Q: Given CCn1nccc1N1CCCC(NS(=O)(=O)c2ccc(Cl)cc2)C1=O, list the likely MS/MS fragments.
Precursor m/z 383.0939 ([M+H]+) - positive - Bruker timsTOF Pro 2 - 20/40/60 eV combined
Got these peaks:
[
96.0562 ... 117
111.0002 ... 161
124.0877 ... 167
136.0878 ... 591
151.0985 ... 128
158.9677 ... 91
164.1191 ... 129
179.0935 ... 68
180.1012 ... 119
383.0949 ... 1000
]
